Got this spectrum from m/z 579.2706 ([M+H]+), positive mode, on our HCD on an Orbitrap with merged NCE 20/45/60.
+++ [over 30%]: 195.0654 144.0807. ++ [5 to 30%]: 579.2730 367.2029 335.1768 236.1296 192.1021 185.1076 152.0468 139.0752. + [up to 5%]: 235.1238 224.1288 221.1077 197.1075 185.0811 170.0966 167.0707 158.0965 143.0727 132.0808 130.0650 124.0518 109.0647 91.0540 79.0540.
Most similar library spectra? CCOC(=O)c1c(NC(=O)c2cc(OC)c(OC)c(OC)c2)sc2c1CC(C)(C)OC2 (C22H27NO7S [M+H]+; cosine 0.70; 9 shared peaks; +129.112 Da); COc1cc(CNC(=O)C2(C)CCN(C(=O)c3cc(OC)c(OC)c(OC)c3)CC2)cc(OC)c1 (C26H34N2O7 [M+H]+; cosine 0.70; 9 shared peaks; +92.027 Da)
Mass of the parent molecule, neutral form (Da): 578.2628
Formula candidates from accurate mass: C32H38N2O8 (+0.9 ppm), C19H40ClF5N6O6 (+2.6 ppm), C25H41ClF2N6O3S (+2.7 ppm); 227 CHNOPSFCl formulas within 5 ppm
From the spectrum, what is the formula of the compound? C32H38N2O8
Count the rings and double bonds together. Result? 15
What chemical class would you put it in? Yohimbine alkaloids
Report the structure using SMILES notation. c1cccc2c3c([nH]c12)C1CC2C(CC(OC(=O)c4cc(OC)c(OC)c(OC)c4)C(OC)C2C(=O)OC)CN1CC3
What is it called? Deserpidine
List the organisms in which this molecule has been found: Rauvolfia tetraphylla, Rauvolfia serpentina
